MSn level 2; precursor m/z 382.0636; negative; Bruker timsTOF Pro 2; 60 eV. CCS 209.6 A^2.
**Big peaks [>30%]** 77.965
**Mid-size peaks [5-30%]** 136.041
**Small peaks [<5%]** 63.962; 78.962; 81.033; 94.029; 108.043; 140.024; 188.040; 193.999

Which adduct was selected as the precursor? [M-H]-. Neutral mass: 383.0707. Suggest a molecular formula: C16H18ClN3O4S. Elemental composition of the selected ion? C16H17ClN3O4S-. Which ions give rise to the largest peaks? 136.041 C7H6NO2-; 77.965 NO2S-. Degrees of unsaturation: 9. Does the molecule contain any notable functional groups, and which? amide; aniline nitrogen; sulfonamide; benzene ring; piperazine; furan; aryl chloride. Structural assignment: Cc1ccc(Cl)cc1N1CCN(C(=O)c2ccc(S(N)(=O)=O)o2)CC1. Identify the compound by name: 5-[4-(5-chloro-2-methylphenyl)piperazine-1-carbonyl]furan-2-sulfonamide.
